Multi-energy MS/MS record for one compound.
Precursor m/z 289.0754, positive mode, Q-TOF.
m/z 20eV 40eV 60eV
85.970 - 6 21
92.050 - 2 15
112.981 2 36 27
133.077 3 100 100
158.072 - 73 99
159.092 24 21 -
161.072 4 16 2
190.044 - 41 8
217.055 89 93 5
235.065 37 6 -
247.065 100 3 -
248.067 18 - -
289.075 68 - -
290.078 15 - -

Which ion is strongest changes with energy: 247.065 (C11H11N4OS+) at the low end, 133.077 (C8H9N2+) at the high end.
Question: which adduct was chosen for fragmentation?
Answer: [M+H]+
Question: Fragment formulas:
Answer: 247.065 C11H11N4OS+; 235.065 C10H11N4OS+; 217.055 C10H9N4S+; 190.044 C9H8N3S+; 161.072 C9H9N2O+; 159.092 C10H11N2+; 133.077 C8H9N2+; 112.981 C3HN2OS+
Question: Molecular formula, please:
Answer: C13H12N4O2S
Question: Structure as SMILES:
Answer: CN1C(=O)CCN(C(=O)c2cnsn2)c2ccccc21
Question: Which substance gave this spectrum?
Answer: 1-methyl-5-(1,2,5-thiadiazole-3-carbonyl)-2,3,4,5-tetrahydro-1H-1,5-benzodiazepin-2-one
